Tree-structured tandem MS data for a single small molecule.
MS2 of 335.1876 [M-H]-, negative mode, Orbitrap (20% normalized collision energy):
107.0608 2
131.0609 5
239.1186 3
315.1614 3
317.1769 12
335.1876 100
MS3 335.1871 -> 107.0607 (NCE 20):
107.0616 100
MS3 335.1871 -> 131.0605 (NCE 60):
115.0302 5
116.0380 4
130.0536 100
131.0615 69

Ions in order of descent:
C20H23N4O- -(C14H16N2O)-> C6H7N2-
C20H23N4O- -(C12H16N2O)-> C8H7N2-
1. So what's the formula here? C20H24N4O
2. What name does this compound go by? 11-(1,5-dimethyl-1H-pyrazol-4-yl)-3,3-dimethyl-3,4,10,11-tetrahydro-2H-dibenzo[b,e][1,4]diazepin-1-ol
3. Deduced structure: CC1(C)CC(=O)C2=C(C1)Nc1ccccc1NC2c1cnn(C)c1C
